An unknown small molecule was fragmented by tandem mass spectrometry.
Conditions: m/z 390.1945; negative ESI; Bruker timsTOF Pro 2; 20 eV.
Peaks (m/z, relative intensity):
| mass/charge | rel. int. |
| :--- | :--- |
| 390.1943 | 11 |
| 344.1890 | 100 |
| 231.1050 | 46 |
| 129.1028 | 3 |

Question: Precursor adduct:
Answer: [M+HCOO]-
Question: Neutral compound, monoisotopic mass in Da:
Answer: 345.1965
Question: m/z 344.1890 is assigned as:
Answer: C18H23FN5O-
Question: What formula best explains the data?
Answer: C18H24FN5O
Question: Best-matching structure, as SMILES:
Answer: c1cc(F)ccc1-c1nnc2n1CC(NC(=O)NC(C)(C)CC)CC2
